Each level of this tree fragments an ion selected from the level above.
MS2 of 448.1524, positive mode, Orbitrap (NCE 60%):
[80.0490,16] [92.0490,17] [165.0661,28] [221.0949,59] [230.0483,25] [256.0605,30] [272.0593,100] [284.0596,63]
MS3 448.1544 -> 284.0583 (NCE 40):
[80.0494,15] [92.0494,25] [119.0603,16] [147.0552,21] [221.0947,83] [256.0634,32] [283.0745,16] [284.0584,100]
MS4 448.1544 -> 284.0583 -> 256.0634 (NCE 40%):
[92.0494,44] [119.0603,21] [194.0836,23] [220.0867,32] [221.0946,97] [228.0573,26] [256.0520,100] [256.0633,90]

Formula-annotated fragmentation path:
C24H23ClN5O2+ -(C9H12N2O)-> C15H11ClN3O+ -(CO)-> C14H11ClN3+
Adduct	[M+H]+
Formula	C24H22ClN5O2
Smiles	CCc1ccc(NC(=O)N2CCc3nc4cc(-c5ccccc5Cl)[nH]n4c(=O)c3C2)cc1
